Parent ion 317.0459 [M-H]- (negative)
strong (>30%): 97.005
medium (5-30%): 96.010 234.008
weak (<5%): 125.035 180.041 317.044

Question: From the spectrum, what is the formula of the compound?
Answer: C14H11ClN4O3
Question: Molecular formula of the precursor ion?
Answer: C14H10ClN4O3-
Question: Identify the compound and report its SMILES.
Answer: Cc1cc(C(=O)NCc2nc(-c3ccc(Cl)cc3)no2)on1
Question: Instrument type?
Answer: Bruker timsTOF Pro 2
Question: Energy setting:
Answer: stepped 20/40/60 eV
Question: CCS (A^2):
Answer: 181.0
